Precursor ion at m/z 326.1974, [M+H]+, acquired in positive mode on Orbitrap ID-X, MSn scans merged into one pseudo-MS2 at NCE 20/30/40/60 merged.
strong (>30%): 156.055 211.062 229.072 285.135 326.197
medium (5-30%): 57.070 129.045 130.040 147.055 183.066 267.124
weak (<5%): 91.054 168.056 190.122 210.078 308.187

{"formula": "C18H23N5O", "smiles": "C(=O)(NCCC)c1c(N)n(CC(C)C)c2nc3ccccc3nc12"}
